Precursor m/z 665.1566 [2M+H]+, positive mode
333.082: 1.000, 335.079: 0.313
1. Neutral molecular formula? C14H15ClF2N2O3
2. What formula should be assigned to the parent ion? C28H31Cl2F4N4O6+
3. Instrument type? Bruker timsTOF Pro 2
4. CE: 20 eV
5. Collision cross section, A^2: 229.9
